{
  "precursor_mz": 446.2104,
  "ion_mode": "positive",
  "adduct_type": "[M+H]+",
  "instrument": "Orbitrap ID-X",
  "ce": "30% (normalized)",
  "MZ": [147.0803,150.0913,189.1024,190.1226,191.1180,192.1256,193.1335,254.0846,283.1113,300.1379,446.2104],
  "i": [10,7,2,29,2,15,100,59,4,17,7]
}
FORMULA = C23H31N3O4S
FRAGMENTS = 254.0846 C12H16NO3S+, 193.1335 C11H17N2O+, 190.1226 C12H16NO+
SMILES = COc1ccccc1N1CCN(S(=O)(=O)CCNC(=O)CCCc2ccccc2)CC1
